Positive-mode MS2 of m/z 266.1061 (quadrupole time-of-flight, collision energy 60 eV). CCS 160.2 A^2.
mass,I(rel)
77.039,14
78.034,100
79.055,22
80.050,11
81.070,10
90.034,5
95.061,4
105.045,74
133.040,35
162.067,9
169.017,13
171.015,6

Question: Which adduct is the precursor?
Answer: [M+H]+
Question: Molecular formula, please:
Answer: C13H16ClN3O
Question: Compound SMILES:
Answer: Cc1c(Cl)cncc1NC(=O)N1CCCC2CC21
